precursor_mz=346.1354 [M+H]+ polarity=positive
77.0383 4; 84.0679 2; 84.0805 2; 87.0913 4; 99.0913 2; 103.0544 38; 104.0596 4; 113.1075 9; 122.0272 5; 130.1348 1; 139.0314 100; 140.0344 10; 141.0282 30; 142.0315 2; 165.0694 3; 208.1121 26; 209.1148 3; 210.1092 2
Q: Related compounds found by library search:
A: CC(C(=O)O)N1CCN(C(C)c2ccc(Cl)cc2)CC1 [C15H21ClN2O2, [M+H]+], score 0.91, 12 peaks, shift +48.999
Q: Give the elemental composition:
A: C15H24ClN3O2S
Q: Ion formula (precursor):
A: C15H25ClN3O2S+
Q: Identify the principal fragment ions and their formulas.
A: 139.0314 C8H8Cl+; 113.1075 C6H13N2+; 103.0544 C8H7+
Q: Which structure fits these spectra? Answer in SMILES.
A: CC(c1ccc(Cl)cc1)N1CCN(CCNS(C)(=O)=O)CC1
Q: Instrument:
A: Bruker timsTOF Pro 2
Q: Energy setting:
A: 40 eV
Q: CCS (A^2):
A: 174.8
